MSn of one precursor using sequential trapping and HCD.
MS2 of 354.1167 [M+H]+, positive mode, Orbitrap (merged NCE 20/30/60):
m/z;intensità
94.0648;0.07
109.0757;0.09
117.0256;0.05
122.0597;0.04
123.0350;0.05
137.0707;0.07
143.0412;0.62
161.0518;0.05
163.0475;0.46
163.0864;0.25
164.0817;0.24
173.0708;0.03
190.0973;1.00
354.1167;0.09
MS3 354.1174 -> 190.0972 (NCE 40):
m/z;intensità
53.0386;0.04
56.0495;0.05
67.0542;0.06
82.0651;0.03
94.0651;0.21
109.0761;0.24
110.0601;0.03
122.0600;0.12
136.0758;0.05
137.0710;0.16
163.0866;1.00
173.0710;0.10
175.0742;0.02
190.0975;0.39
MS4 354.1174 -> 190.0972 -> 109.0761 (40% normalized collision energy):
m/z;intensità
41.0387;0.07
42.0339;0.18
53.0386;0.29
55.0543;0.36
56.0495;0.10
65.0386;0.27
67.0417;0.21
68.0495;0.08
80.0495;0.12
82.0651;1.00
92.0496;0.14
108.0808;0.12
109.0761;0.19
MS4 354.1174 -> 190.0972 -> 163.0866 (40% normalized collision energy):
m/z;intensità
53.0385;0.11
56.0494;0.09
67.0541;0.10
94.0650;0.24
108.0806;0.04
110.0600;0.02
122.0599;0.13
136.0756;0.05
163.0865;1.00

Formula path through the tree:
C15H15F3N5O2+ -(C5H3F3N2O)-> C10H12N3O+ -(CHN)-> C9H11N2O+
formula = C15H14F3N5O2
smiles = Cc1ccc(-c2noc(C(C)n3ccc(C(F)(F)F)n3)n2)c(=O)n1C
